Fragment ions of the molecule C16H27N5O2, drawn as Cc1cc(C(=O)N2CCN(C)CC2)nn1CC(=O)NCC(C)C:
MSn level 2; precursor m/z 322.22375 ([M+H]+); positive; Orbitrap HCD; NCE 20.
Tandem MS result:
Dominant (>30%): [322.22339]
Intermediate (5-30%): [249.13444]
Minor (<5%): [101.10718, 222.12373]
